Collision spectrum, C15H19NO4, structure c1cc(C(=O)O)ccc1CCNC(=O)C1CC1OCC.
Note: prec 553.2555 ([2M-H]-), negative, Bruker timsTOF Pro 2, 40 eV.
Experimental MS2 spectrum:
│ mass/charge │ height │
│ 82.0302 │ 14 │
│ 100.0417 │ 23 │
│ 232.1387 │ 8 │
│ 276.1215 │ 100 │
